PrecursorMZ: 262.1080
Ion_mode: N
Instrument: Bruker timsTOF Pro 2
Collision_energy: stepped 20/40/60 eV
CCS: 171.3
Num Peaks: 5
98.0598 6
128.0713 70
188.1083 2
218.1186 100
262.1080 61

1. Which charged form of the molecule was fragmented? [M-H]-
2. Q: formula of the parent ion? C14H16NO4-
3. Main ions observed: 218.1186 C13H16NO2-, 128.0713 C6H10NO2-, 98.0598 C5H8NO-
4. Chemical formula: C14H17NO4
5. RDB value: 7
6. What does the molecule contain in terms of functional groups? carboxylic acid; amide; benzene ring
7. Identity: 3-{[(oxan-3-yl)formamido]methyl}benzoic acid
8. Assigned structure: C(=O)(O)c1cccc(CNC(=O)C2CCCOC2)c1
